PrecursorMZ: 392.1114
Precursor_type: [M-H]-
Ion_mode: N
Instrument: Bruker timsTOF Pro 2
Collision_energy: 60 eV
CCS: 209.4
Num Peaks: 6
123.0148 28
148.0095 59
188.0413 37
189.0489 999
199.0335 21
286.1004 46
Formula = C18H23N3O3S2
Precursor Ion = C18H22N3O3S2-
Smiles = CCCS(=O)(=O)N1CCCC1C(=O)Nc1ccc2nc(C3CC3)sc2c1
